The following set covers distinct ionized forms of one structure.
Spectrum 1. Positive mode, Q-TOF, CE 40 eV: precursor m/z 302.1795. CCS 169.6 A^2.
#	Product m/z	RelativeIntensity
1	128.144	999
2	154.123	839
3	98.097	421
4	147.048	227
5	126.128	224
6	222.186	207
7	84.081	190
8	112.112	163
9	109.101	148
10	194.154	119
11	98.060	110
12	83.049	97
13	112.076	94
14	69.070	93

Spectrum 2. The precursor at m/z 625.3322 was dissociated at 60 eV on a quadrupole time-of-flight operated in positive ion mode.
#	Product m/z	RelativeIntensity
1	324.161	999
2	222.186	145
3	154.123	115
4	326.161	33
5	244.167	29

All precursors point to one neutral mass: 301.1722 from 302.1795 as [M+H]+, 301.1715 from 625.3322 as [2M+Na]+.
{"formula": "C15H27NO3S", "fragments": "from the [2M+Na]+ precursor, 324.161 C15H27NNaO3S+, 222.186 C14H24NO+, 154.123 C9H16NO+", "smiles": "CCC1CCCN(C(=O)CC2(CS(C)(=O)=O)CC2)CC1", "name": "1-(4-ethylazepan-1-yl)-2-[1-(methanesulfonylmethyl)cyclopropyl]ethan-1-one"}
